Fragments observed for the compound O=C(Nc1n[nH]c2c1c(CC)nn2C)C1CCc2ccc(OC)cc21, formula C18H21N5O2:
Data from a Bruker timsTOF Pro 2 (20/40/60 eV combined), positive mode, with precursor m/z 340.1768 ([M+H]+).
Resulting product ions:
|mz|INTENSITY|
|---|---|
|147.081|100|
|340.177|51|
|192.102|40|
|91.055|28|
|149.083|26|
|176.093|12|
|115.055|12|
|117.070|8|
|151.098|8|
|132.057|8|
|107.050|8|
|134.059|6|
|131.050|5|
|123.067|4|
|119.086|4|
|122.072|3|
Ion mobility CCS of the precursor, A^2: 187.1
